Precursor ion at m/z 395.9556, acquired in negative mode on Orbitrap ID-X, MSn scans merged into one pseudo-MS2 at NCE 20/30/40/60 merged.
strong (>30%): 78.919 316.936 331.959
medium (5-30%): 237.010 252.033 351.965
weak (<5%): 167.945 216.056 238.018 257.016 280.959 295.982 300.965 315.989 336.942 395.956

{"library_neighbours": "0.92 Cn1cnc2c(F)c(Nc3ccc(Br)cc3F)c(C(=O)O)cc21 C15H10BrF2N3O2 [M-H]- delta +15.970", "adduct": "[M-H]-", "formula": "C15H10BrClFN3O2", "fragments": "351.965 C14H9BrClFN3-; 331.959 C14H8BrClN3-; 315.989 C14H8BrFN3-; 252.033 C14H7ClN3-; 78.919 Br-", "smiles": "Cn1cnc2c(F)c(Nc3ccc(Br)cc3Cl)c(C(=O)O)cc21"}
